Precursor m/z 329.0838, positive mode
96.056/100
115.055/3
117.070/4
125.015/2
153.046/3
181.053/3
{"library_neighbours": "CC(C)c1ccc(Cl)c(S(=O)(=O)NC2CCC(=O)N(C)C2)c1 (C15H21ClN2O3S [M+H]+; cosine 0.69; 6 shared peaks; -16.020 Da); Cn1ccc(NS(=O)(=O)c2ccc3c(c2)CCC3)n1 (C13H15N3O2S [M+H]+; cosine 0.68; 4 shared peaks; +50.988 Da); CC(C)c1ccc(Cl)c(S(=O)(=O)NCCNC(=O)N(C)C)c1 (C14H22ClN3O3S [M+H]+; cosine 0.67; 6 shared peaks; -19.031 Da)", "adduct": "[M+H]+", "neutral_mass": "328.0761", "formula": "C13H17ClN4O2S", "precursor_ion": "C13H18ClN4O2S+", "fragments": "117.070 C9H9+; 96.056 C4H6N3+", "smiles": "CC(C)c1ccc(Cl)c(S(=O)(=O)NC(C)c2nc[nH]n2)c1", "instrument": "Bruker timsTOF Pro 2", "collision_energy": "40 eV", "ccs": "177.9"}
